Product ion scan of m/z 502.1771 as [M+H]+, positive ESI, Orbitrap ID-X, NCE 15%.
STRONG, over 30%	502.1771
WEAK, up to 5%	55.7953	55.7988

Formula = C28H24FN3O5
